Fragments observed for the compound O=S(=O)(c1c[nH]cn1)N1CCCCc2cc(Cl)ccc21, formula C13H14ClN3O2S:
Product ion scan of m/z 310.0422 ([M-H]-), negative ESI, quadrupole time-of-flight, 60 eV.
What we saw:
high	66.022,82.018
mid	65.015,129.984
CCS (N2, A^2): 166.1
